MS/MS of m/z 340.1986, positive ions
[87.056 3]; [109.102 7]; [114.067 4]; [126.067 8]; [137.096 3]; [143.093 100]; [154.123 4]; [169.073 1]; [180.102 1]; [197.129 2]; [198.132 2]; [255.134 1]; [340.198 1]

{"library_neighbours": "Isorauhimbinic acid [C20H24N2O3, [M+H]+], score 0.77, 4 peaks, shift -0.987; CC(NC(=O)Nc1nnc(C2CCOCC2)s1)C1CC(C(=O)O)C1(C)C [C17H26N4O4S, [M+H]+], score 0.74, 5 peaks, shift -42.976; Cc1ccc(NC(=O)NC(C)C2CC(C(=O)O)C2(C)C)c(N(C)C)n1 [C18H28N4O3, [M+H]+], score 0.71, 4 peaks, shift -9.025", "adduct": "[M+H]+", "formula": "C15H25N5O4", "smiles": "C1(C(=O)O)CC(C(C)NC(=O)NCc2nc(N(C)C)no2)C1(C)C", "instrument": "Bruker timsTOF Pro 2", "collision_energy": "20 eV", "ccs": "178.8"}
